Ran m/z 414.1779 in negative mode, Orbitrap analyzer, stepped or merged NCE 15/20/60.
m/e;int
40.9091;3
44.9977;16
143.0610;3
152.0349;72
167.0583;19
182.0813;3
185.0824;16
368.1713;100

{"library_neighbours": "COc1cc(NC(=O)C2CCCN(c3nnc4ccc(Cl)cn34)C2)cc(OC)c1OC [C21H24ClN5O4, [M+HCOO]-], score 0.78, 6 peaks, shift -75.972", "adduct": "[M+HCOO]-", "neutral_mass": "369.1801", "candidate_formulas": "C19H31NO2S2 (+0.2 ppm), C19H23N5O3 (-1.1 ppm), C13H24N9O2P (+1.7 ppm), C9H24ClF4N9 (+4.8 ppm); 26 CHNOPSFCl formulas within 5 ppm", "formula": "C19H23N5O3", "neutral_losses": "CH2O2 (formic acid from the adduct) to 368.1713", "smiles": "COc1cc(NCc2ccc3nc(N)nc(N)c3c2C)cc(OC)c1OC", "name": "trimetrexate"}
